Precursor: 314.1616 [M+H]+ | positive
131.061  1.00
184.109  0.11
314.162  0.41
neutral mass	313.1539
formula	C16H19N5O2
smiles	n1c(C)noc1C1CCC(CNCc2ccc3cn[nH]c3c2)O1
instrument	Bruker timsTOF Pro 2
collision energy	20 eV
ccs	174.3
